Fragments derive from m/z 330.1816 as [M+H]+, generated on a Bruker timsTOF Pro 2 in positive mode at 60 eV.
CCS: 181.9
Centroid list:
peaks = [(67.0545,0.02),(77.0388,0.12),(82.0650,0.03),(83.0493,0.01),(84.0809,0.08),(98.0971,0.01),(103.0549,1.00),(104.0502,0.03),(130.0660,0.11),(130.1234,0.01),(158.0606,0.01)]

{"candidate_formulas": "C9H25FN7O3P (+0.8 ppm), C18H23N3O3 (+1.2 ppm), C11H28FN5OS2 (+7.3 ppm), C13H29F2N3S2 (-8.4 ppm), C15H27N3O3S (-9.1 ppm); 36 CHNOPSFCl formulas within 10 ppm", "formula": "C18H23N3O3", "smiles": "CCOCC1CCN(C(=O)NCc2coc(-c3ccccc3)n2)C1"}
